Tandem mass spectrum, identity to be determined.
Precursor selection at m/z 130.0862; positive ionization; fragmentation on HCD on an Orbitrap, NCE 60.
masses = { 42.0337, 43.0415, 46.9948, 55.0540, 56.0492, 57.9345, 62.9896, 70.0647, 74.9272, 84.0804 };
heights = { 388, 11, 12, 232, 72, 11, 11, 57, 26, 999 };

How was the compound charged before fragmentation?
[M+H]+
What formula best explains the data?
C6H11NO2
Annotated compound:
2-(Pyrrolidin-1-yl)acetic acid
Propose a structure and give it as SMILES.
O=C(O)CN1CCCC1
